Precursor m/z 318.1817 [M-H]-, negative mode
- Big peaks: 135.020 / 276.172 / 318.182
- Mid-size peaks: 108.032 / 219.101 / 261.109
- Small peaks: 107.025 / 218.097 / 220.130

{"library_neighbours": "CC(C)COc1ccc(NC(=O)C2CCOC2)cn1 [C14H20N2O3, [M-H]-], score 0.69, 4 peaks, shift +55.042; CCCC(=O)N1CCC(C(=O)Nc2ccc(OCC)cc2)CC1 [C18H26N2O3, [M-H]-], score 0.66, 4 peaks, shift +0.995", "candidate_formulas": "C15H27F2N3S (-1.2 ppm), C17H25N3O3 (-1.9 ppm), C10H22FN9O2 (+2.9 ppm), C10H25N9OS (-4.1 ppm), C13H29N5S2 (+8.0 ppm); 16 CHNOPSFCl formulas within 10 ppm", "formula": "C17H25N3O3", "neutral_losses": "C2H2O (ketene) to 276.172", "rdbe": "7", "smiles": "CC(=O)N1CCCC(C(=O)Nc2ccc(OCC(C)C)nc2)C1", "name": "1-acetyl-N-[6-(2-methylpropoxy)pyridin-3-yl]piperidine-3-carboxamide", "instrument": "Bruker timsTOF Pro 2", "collision_energy": "stepped 20/40/60 eV", "ccs": "211.2"}
